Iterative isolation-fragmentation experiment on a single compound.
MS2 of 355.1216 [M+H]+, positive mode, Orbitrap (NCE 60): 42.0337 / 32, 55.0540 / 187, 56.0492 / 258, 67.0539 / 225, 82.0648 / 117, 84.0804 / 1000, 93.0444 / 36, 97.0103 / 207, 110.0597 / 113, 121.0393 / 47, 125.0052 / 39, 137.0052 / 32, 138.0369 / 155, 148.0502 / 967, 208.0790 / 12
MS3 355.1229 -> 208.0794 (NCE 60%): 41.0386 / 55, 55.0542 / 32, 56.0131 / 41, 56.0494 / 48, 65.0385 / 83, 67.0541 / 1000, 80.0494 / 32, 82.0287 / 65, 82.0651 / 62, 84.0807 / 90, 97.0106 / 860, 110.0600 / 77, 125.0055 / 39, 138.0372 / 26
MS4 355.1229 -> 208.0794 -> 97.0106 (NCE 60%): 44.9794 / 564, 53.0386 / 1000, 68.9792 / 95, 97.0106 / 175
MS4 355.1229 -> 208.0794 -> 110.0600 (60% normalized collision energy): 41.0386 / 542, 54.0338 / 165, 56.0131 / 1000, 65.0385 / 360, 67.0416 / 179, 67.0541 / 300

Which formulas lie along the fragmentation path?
C18H19N4O2S+ -(C7H5N3O)-> C11H14NOS+ -(C6H9NO)-> C5H5S+
C18H19N4O2S+ -(C7H5N3O)-> C11H14NOS+ -(C5H6S)-> C6H8NO+
1. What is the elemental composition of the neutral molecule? C18H18N4O2S
2. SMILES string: O=C(Cc1cccs1)N1CCC(n2cnc3ncccc3c2=O)CC1
